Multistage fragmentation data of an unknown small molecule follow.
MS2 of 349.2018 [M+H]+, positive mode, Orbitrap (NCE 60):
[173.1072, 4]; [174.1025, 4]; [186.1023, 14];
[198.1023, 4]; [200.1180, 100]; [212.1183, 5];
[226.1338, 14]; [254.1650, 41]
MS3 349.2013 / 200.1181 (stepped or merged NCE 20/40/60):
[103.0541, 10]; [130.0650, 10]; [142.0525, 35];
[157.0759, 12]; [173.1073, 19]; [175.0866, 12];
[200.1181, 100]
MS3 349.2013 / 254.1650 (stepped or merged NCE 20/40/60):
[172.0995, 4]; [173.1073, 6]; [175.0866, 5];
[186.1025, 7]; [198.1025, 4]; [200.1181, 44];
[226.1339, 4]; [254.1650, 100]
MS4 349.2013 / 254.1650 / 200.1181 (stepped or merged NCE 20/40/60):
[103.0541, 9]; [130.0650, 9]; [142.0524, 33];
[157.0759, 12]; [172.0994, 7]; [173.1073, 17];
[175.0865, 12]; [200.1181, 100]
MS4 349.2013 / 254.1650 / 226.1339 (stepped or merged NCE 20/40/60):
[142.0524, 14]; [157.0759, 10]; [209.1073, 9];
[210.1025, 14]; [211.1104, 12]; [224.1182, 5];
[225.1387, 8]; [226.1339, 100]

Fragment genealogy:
C21H25N4O+, minus C9H11NO gives C12H14N3+
C21H25N4O+, minus C5H5NO gives C16H20N3+, minus C4H6 gives C12H14N3+
C21H25N4O+, minus C5H5NO gives C16H20N3+, minus C2H4 gives C14H16N3+
FORMULA	C21H24N4O
NAME	2,4-dimethyl-7-{3-[(pyridin-4-yloxy)methyl]piperidin-1-yl}-1,8-naphthyridine
SMILES	Cc1cc(C)c2ccc(N3CCCC(COc4ccncc4)C3)nc2n1
